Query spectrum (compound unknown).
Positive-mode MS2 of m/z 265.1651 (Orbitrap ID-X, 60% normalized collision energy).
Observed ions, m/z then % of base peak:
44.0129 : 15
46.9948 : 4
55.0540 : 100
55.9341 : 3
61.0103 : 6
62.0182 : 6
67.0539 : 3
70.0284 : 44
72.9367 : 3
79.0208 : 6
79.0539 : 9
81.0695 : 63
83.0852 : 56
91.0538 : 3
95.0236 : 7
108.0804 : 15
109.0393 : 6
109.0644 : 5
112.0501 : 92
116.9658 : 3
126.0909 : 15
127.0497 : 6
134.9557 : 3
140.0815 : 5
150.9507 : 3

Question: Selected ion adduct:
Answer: [M+H]+
Question: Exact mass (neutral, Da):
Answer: 264.1586
Question: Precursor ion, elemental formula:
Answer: C13H21N4O2+
Question: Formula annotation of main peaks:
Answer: 112.0501 C4H6N3O+; 81.0695 C6H9+; 55.0540 C4H7+
Question: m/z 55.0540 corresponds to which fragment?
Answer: C4H7+
Question: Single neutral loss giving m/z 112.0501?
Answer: C9H15NO
Question: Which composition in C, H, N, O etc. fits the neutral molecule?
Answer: C13H20N4O2
Question: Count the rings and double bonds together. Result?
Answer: 6
Question: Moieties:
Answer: amide; aniline nitrogen; pyrimidine
Question: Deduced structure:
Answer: CCOc1ccnc(NC2CCC(C(N)=O)CC2)n1
